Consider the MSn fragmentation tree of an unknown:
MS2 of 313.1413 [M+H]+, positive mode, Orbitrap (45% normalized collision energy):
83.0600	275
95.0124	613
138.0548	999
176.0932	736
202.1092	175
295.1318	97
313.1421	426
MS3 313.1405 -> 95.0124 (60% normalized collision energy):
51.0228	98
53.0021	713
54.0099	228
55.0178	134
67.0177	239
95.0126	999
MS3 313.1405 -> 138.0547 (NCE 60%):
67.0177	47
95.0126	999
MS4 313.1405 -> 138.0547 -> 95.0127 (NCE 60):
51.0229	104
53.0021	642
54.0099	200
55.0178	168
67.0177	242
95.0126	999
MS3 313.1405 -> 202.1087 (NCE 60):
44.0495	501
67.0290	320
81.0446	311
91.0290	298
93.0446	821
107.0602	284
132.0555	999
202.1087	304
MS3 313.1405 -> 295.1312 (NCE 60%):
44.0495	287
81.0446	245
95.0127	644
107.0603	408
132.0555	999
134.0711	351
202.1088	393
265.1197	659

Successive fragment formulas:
C15H17N6O2+ -(C10H14N6)-> C5H3O2+
C15H17N6O2+ -(C8H9N5)-> C7H8NO2+ -(C2H5N)-> C5H3O2+
C15H17N6O2+ -(C5H5NO2)-> C10H12N5+
C15H17N6O2+ -(H2O)-> C15H15N6O+
FORMULA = C15H16N6O2
SMILES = Cc1nccn1-c1cc(NCCNC(=O)c2ccco2)ncn1
